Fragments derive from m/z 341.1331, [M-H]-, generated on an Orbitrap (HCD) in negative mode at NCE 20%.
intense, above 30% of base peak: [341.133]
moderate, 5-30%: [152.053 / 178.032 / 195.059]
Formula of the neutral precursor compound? C19H22N2O2S
Major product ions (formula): 195.059 C9H11N2OS-, 178.032 C9H8NOS-, 152.053 C8H10NS-
Elucidated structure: CCC(C(=O)Nc1sc2c(c1C(N)=O)CCCC2)c1ccccc1
